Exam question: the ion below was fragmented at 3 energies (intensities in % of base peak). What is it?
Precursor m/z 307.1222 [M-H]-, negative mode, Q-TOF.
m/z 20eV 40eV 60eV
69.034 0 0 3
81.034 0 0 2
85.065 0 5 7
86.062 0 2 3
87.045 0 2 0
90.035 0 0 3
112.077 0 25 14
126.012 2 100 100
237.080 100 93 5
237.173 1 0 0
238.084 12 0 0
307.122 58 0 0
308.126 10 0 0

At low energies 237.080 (C12H14ClN2O-) dominates the spectrum; 126.012 (C6H5ClN-) does so at high energies.
Formula: C16H21ClN2O2
Name: 1-butanoyl-N-(3-chlorophenyl)piperidine-3-carboxamide
Smiles: CCCC(=O)N1CCCC(C(=O)Nc2cccc(Cl)c2)C1
